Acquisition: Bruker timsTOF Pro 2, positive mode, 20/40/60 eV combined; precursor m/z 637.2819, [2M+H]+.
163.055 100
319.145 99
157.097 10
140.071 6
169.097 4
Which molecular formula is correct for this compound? C17H19FN2O3. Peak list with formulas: 319.145 C17H20FN2O3+; 169.097 C8H13N2O2+; 163.055 C10H8FO+; 157.097 C7H13N2O2+. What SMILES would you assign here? Cc1c(CNC(=O)C2CCN(C)C(=O)C2)oc2ccc(F)cc12.
